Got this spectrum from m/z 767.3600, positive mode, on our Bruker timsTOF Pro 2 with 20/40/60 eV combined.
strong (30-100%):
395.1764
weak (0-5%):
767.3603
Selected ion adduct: [2M+Na]+. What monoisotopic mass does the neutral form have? 372.1849. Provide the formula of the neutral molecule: C21H25FN2O3.
